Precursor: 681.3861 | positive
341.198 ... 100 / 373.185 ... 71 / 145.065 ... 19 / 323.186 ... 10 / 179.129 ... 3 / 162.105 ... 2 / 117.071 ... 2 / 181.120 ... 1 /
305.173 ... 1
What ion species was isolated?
[2M+H]+
Molecular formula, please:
C19H24N4O2
Can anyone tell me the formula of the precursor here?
C38H49N8O4+
Candidate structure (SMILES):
Cn1cnnc1C1CC(O)C(CNC(=O)c2cccc3c2CCC3)C1
Instrument:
Bruker timsTOF Pro 2
CE:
stepped 20/40/60 eV
Collision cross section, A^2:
252.5
